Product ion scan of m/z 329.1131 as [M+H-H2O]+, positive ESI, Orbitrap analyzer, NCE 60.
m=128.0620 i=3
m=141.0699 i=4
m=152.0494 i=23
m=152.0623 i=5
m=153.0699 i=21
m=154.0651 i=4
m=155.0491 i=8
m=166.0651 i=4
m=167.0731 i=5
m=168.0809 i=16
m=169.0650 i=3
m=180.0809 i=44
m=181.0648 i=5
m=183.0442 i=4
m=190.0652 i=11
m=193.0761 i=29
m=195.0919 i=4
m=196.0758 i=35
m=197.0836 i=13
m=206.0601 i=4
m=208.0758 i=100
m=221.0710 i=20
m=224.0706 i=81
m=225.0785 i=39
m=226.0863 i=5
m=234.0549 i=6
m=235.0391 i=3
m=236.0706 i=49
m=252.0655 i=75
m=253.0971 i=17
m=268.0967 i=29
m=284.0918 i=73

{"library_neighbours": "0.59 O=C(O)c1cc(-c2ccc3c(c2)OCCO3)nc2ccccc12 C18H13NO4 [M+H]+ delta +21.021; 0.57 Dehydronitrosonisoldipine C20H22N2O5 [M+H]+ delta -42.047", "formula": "C17H18N2O6", "fragments": "284.0918 C16H14NO4+, 252.0655 C15H10NO3+, 236.0706 C15H10NO2+, 225.0785 C14H11NO2+, 224.0706 C14H10NO2+", "class": "Hydropyridines", "smiles": "COC(=O)C1=C(C)NC(C)=C(C(=O)OC)C1c1ccccc1[N+](=O)[O-]", "name": "nifedipine"}
